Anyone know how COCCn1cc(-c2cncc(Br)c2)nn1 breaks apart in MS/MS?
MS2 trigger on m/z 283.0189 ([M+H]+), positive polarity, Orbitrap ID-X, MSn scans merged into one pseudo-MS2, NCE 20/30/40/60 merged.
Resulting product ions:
HIGH: 118.0524 195.9630 196.9708 283.0193. MID: 59.0489 63.0229 90.0337 91.0416 117.0446 143.0602 144.0680 156.9520 239.9894. LOW: 64.0307 135.0552 142.9490 169.9599 184.9835 222.9865 224.9663.
